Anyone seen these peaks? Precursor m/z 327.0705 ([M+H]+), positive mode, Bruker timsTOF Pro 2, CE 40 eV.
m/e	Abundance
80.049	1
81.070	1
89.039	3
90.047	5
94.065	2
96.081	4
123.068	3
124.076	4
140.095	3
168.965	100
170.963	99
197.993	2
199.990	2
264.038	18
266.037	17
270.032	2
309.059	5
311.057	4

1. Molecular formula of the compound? C14H19BrN2O2
2. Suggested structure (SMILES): NC(=O)CC1(O)CCCN(Cc2ccccc2Br)C1
